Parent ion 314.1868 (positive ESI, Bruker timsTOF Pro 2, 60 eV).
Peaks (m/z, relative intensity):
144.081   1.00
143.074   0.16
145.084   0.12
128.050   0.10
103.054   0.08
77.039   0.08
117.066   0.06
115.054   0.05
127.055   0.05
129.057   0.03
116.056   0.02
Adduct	[M+H]+
Neutral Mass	313.1790
Diagnostic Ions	77.039 = phenyl
Formula	C18H23N3O2
Rdbe	9
Smiles	CN1CCCN(C(=O)CCc2cn(C)c3ccccc23)CC1=O
